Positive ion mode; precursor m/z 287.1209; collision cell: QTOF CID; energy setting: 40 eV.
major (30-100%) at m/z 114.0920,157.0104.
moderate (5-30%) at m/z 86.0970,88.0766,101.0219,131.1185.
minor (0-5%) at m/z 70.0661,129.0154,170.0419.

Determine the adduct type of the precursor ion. [M+H]+
List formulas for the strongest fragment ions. 157.0104 C7H3F2O2+, 129.0154 C6H3F2O+, 88.0766 C4H10NO+, 86.0970 C5H12N+
To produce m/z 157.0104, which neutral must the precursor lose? C6H14N2O
Suggest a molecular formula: C13H16F2N2O3
Anyone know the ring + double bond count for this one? 6
Functional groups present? amide, methoxy, secondary amine, benzene ring, morpholine, aryl fluoride
Putative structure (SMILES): COc1c(F)ccc(F)c1C(=O)NCC1CNCCO1
